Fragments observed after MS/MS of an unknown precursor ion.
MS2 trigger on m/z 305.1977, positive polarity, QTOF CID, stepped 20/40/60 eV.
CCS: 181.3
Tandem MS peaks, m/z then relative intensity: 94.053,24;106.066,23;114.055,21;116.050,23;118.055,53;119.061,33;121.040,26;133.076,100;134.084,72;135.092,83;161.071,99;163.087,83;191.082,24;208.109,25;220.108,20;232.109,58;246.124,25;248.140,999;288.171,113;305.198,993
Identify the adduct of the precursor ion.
[M+H]+
Mass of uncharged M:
304.1899
Molecular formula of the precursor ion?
C16H25N4O2+
Which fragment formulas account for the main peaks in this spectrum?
288.171 C16H22N3O2+, 248.140 C13H18N3O2+, 232.109 C12H14N3O2+, 163.087 C9H11N2O+, 161.071 C9H9N2O+, 135.092 C8H11N2+, 134.084 C8H10N2+, 133.076 C8H9N2+
Which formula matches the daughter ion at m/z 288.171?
C16H22N3O2+
Can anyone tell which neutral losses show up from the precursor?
H3N (ammonia) to 288.171
Deduce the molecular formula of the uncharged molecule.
C16H24N4O2
Note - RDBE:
7
Groups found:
amide, secondary amine, aniline nitrogen, pyridine, piperazine, morpholine
Please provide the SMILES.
CC1CN(c2cc(C(=O)N3CCOCC3)ccn2)CC(C)N1
Putative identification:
4-{2-[(3R,5S)-3,5-dimethylpiperazin-1-yl]pyridine-4-carbonyl}morpholine
